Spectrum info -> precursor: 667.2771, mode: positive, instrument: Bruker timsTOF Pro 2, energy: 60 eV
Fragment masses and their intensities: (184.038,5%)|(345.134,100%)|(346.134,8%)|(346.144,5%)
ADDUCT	[2M+Na]+
PRECURSOR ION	C36H36N8NaO4+
FORMULA	C18H18N4O2
RDBE	12
GROUPS	amide, methoxy, benzene ring, imidazole, pyrimidine
SMILES	COc1ccccc1C1(CNC(=O)c2cn3cccnc3n2)CC1
NAME	N-{[1-(2-methoxyphenyl)cyclopropyl]methyl}imidazo[1,2-a]pyrimidine-2-carboxamide
